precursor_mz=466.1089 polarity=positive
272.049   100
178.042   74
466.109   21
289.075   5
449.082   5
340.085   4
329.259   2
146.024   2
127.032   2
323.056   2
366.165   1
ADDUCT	[M+H]+
CANDIDATE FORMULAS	C23H20ClN5O2S (-2.2 ppm), C20H15N7O7 (-3.6 ppm), C12H22ClF6N5O3S (-4.3 ppm); 163 CHNOPSFCl formulas within 5 ppm
FORMULA	C23H20ClN5O2S
FRAGMENTS	289.075 C13H13N4O2S+; 272.049 C13H10N3O2S+; 178.042 C10H9ClN+
SMILES	O=C(NCCc1c[nH]c2ccc(Cl)cc12)c1cccc(NC(=O)c2nnc(C3CC3)s2)c1
NAME	N-(3-{[2-(5-CHLORO-1H-INDOL-3-YL)ETHYL]CARBAMOYL}PHENYL)-5-CYCLOPROPYL-1,3,4-THIADIAZOLE-2-CARBOXAMIDE
INSTRUMENT	Orbitrap ID-X
COLLISION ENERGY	NCE 20
